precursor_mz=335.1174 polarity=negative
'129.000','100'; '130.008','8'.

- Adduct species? [M-H]-
- Best-fit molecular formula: C15H20N4O3S
- If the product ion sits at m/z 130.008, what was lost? C12H15NO2
- Inferred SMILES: O=C(CSc1n[nH]c(=O)n1C)NCc1ccc(OCCC)cc1
- Which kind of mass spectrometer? Bruker timsTOF Pro 2
- Which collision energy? 40 eV
- Collision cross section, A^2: 184.2
